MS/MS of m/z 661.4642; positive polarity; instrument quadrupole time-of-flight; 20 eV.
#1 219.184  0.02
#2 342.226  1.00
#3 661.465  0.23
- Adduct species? [2M+Na]+
- Enter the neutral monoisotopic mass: 319.2372
- MolecularFormula: C17H29N5O
- Identify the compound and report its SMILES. Cn1ccc(NC(=O)N2CCCN(CC3CCCCC3)CC2)n1
- Name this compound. 4-(cyclohexylmethyl)-N-(1-methyl-1H-pyrazol-3-yl)-1,4-diazepane-1-carboxamide
